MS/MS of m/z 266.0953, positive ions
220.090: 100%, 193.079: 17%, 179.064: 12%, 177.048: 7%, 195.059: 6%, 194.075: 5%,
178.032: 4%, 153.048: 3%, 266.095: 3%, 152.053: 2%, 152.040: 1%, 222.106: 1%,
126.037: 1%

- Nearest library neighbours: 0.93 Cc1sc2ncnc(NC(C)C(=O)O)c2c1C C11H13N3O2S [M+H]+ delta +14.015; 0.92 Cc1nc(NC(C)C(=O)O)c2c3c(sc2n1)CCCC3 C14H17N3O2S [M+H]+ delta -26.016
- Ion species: [M+H]+
- What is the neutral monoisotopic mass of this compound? 265.0885
- Formula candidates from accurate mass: C10H17FNO4P (+0.4 ppm), C12H15N3O2S (-1.8 ppm), C20H11N (-4.2 ppm); 12 CHNOPSFCl formulas within 5 ppm
- Candidate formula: C12H15N3O2S
- Determine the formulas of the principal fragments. 220.090 C11H14N3S+, 179.064 C9H11N2S+, 177.048 C9H9N2S+
- Structure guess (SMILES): Cc1nc(NC(C)C(=O)O)c2c(C)c(C)sc2n1
- Instrument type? Orbitrap ID-X
- Collision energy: NCE 45%
